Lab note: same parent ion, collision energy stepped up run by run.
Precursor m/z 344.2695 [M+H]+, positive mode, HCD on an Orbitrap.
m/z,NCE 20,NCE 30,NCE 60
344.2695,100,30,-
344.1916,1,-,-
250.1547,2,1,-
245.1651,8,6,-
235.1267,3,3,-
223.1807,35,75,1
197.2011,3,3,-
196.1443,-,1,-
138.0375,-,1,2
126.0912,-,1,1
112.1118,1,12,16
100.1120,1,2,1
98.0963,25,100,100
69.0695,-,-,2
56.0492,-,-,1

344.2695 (C21H34N3O+) dominates at low energy and 98.0963 (C6H12N+) at high energy.
Q: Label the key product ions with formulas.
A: 223.1807 C13H23N2O+, 112.1118 C7H14N+, 98.0963 C6H12N+
Q: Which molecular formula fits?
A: C21H33N3O
Q: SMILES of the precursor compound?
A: Cc1cccc(NC(=O)N2CCC(CN3CCCC(C)C3)CC2)c1C
